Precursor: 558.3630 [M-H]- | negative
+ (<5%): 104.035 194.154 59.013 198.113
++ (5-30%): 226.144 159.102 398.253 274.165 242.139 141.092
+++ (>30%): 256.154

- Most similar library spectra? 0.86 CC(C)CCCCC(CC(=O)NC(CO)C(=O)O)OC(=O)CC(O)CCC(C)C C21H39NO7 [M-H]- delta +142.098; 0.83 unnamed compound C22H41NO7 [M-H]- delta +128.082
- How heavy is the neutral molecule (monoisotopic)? 559.3720
- Formula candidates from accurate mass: C29H53NO9 (-3.1 ppm), C27H54N5O3PS (+3.2 ppm), C28H53F4NO3S (+3.7 ppm); 58 CHNOPSFCl formulas within 5 ppm
- Which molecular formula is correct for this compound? C29H53NO9
- Main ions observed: 398.253 C21H36NO6-, 274.165 C13H24NO5-, 256.154 C13H22NO4-, 242.139 C12H20NO4-, 226.144 C12H20NO3-, 159.102 C8H15O3-, 141.092 C8H13O2-, 104.035 C3H6NO3-
- Is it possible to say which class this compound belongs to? Amino acids, peptides, and analogues
- Structure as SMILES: CC(C)CCCCC(CC(=O)NC(CO)C(=O)O)OC(=O)CC(CCC(C)C)OC(=O)CC(O)CCC(C)C
- Instrument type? Orbitrap ID-X
- CE: 30% (normalized)
